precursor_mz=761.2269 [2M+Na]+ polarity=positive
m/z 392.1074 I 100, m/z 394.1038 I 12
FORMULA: C16H23N3O3S2
INSTRUMENT: Bruker timsTOF Pro 2
COLLISION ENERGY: stepped 20/40/60 eV
CCS: 261.2
